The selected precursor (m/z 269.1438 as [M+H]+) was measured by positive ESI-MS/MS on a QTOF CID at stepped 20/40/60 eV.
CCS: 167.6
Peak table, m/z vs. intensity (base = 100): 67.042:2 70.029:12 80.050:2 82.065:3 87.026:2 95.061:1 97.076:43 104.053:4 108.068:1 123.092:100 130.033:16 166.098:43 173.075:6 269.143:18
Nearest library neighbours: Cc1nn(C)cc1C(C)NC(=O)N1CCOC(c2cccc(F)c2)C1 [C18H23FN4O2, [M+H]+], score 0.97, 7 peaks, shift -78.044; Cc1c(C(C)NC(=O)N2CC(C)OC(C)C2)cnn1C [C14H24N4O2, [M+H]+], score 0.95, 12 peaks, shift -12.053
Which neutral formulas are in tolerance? C12H20N4OS (+2.8 ppm), C8H20N4O6 (-6.6 ppm), C13H21N2O2P (+9.2 ppm); 17 CHNOPSFCl formulas within 10 ppm
Which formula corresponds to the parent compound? C12H20N4OS
The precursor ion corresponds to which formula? C12H21N4OS+
Inferred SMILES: Cc1nn(C)cc1C(C)NC(=O)N1CCSCC1
